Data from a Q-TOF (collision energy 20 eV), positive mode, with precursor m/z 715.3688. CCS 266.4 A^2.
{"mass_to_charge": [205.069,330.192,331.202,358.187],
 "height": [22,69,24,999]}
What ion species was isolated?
[2M+H]+
Q: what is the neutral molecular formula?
C18H23N5O3
Deduced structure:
c12nc(C(=O)N3CCNC(=O)C3CC3CCCCC3)ccc1[nH]c(=O)[nH]2
